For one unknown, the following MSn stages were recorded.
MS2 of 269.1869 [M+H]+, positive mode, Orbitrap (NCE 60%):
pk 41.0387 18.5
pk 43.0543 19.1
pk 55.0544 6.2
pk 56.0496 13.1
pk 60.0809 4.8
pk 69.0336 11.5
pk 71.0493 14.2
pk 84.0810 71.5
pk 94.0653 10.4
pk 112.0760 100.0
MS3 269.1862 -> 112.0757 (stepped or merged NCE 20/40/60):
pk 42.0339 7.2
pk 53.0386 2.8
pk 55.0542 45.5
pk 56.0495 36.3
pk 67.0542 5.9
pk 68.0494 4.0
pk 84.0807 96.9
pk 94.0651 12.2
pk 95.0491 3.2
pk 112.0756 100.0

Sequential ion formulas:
C14H25N2O3+ -(C8H15NO2)-> C6H10NO+
Elemental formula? C14H24N2O3. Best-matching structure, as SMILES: CCCNC(=O)C1CCN(C(=O)C2CCOC2)CC1.
